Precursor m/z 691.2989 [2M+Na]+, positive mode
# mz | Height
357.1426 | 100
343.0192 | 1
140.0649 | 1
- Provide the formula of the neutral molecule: C18H18N6O
- Which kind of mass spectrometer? Bruker timsTOF Pro 2
- Energy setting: 60 eV
- Collision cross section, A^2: 247.7
